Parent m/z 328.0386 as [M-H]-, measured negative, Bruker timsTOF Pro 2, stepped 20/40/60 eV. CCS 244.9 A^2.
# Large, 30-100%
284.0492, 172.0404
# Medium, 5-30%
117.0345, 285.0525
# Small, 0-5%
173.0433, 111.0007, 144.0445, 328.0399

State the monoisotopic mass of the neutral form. 329.0455. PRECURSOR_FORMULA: C17H11ClNO4-. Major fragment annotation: 284.0492 C16H11ClNO2-; 172.0404 C10H6NO2-; 117.0345 C8H5O-. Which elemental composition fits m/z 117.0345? C8H5O-. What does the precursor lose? CO2 (carbon dioxide) to 284.0492. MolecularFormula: C17H12ClNO4. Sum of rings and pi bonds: 12. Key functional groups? carboxylic acid, amide, benzene ring, furan, aryl chloride. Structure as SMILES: O=C(NCc1c(C(=O)O)oc2ccccc12)c1ccccc1Cl.
